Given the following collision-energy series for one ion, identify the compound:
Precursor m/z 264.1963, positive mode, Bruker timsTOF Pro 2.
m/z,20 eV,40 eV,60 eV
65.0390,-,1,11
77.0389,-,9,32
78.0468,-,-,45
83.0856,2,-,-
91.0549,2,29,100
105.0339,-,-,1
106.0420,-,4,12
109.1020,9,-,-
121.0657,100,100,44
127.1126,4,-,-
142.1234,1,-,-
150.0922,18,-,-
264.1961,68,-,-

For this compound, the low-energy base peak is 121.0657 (C8H9O+) and the high-energy base peak is 91.0549 (C7H7+).
{"adduct": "[M+H]+", "formula": "C16H25NO2", "name": "[(3-methoxyphenyl)methyl]({[(2R,3R)-2-(propan-2-yl)oxolan-3-yl]methyl})amine", "smiles": "COc1cccc(CNCC2CCOC2C(C)C)c1"}
